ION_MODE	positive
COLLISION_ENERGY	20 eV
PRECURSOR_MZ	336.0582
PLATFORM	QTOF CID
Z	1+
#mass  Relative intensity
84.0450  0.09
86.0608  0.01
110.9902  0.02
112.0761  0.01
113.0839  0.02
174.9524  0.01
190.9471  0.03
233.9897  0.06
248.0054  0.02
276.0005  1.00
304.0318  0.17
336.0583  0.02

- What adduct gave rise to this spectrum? [M+H]+
- Give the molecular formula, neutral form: C12H17NO6S2
- SMILES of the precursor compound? O1CCN(S(=O)(=O)c2cc(C(=O)O)cs2)C(CCOC)C1
